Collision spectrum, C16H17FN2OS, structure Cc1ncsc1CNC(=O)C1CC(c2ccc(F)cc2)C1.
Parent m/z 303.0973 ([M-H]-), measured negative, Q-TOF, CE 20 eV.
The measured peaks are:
mz:192.083 ab:100
mz:303.098 ab:96
mz:276.087 ab:16
mz:98.007 ab:5
mz:149.078 ab:2
CCS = 177.3
